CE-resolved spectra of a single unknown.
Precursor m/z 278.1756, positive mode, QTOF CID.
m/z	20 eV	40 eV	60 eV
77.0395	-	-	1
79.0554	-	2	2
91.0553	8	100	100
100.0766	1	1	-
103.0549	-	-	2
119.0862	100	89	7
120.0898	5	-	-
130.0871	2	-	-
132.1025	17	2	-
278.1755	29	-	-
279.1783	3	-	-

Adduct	[M+H]+
Fragments	132.1025 C6H14NO2+, 119.0862 C9H11+
Formula	C16H23NO3
Smiles	C1(OC)CN(C(=O)C(C)(C)c2ccccc2)CC1OC
Name	1-[(3R,4S)-3,4-dimethoxypyrrolidin-1-yl]-2-methyl-2-phenylpropan-1-one
